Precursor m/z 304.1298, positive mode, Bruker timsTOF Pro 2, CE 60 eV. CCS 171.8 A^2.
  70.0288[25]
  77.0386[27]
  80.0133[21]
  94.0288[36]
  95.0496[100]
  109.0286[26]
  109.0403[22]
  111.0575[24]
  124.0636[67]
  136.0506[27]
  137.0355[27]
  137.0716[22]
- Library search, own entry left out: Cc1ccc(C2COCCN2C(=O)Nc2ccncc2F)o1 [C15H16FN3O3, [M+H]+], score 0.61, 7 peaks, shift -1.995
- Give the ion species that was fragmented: [M+H]+
- Candidate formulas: C15H17N3O4 (+2.0 ppm), C12H24ClF2NOS (-3.3 ppm), C10H23FNO6P (-7.2 ppm), C15H20ClF2NO (+7.8 ppm); 37 CHNOPSFCl formulas within 10 ppm
- What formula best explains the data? C15H17N3O4
- SMILES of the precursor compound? Cc1ccc(C2COCCN2C(=O)c2ccc(=O)n(C)n2)o1
